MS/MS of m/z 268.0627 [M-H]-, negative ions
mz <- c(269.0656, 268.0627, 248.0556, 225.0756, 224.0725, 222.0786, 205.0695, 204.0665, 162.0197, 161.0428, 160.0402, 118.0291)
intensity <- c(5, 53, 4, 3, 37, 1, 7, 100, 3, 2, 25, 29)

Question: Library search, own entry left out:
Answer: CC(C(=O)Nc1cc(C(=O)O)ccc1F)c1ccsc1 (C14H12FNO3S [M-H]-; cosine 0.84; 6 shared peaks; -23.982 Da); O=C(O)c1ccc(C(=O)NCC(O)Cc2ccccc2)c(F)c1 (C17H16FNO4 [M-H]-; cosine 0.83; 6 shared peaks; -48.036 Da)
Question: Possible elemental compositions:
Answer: C8H8F5N5 (0.0 ppm), C12H12FNO5 (+0.1 ppm), C9H20NO2PS2 (+9.9 ppm); 26 CHNOPSFCl formulas within 10 ppm
Question: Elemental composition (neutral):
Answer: C12H12FNO5
Question: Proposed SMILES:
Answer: O=C(O)c1ccc(NC(=O)C2COCCO2)c(F)c1
Question: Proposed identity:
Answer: 4-(1,4-dioxane-2-amido)-3-fluorobenzoic acid
Question: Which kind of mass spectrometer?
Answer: Bruker timsTOF Pro 2
Question: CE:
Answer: 20 eV
Question: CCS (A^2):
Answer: 265.2
